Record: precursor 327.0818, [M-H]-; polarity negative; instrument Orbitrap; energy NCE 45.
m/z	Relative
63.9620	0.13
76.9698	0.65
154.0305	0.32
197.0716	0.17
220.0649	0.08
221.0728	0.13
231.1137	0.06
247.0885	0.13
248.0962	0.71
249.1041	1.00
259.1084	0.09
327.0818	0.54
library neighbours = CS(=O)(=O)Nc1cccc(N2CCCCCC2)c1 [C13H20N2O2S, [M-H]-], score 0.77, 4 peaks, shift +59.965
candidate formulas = C14H17FN2O4S (-0.7 ppm), C7H12ClF3N10 (+1.1 ppm), C14H23ClF2S2 (-2.1 ppm); 38 CHNOPSFCl formulas within 5 ppm
formula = C14H17FN2O4S
smiles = CS(=O)(=O)Nc1cc(C(=O)N2CCOCC23CC3)ccc1F
